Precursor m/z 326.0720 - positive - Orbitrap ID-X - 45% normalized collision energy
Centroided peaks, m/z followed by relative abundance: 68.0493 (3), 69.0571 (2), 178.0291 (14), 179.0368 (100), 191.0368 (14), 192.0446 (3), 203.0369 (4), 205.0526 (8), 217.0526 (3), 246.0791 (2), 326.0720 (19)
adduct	[M+H]+
formula	C14H16ClN3O2S
smiles	CS(=O)(=O)N1CCN(c2ccc3cc(Cl)ccc3n2)CC1
